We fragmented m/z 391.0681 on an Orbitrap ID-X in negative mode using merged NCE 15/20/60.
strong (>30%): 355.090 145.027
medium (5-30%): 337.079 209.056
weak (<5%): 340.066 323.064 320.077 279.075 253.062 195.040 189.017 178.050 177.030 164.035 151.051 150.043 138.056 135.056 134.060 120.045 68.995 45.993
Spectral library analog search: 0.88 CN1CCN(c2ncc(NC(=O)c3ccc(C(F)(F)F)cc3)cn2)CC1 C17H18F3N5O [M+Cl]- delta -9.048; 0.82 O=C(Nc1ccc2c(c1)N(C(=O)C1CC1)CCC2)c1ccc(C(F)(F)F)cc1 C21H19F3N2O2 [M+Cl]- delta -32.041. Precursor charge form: [M+Cl]-. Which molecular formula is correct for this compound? C16H15F3N2O4. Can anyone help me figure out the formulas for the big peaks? 355.090 C16H14F3N2O4-; 209.056 C9H9N2O4-; 145.027 C7H4F3-.
